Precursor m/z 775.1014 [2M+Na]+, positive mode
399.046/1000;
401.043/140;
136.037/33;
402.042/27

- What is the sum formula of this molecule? C17H16N2O4S2
- Give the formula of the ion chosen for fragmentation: C34H32N4NaO8S4+
- SMILES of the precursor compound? O(CC(=O)OCC(=O)NC1CC1)c1cc2sc(C)nc2c2sccc12
- MS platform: Bruker timsTOF Pro 2
- CE: stepped 20/40/60 eV
- Collision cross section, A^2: 256.9
